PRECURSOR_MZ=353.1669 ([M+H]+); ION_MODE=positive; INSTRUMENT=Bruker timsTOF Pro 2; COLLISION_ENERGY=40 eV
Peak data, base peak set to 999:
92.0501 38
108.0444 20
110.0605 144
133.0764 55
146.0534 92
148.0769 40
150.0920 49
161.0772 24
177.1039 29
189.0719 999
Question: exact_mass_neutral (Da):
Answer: 352.1587
Question: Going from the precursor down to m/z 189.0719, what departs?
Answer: C9H12N2O
Question: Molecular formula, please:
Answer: C21H21FN2O2
Question: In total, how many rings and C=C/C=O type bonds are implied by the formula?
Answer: 12
Question: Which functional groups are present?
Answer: secondary amine, benzene ring, pyridine, furan, aryl fluoride
Question: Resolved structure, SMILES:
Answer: Cc1cc(F)ccc1-c1ccc(CNC2CCOC2c2cccnc2)o1
